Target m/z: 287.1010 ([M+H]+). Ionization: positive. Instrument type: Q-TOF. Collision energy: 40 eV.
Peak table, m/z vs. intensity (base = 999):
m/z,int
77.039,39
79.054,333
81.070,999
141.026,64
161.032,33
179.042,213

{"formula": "C13H13F3N2O2", "smiles": "FC(F)(F)c1c[nH]c(=O)c(NC(=O)C2CC=CCC2)c1", "name": "N-[2-oxo-5-(trifluoromethyl)-1,2-dihydropyridin-3-yl]cyclohex-3-ene-1-carboxamide"}
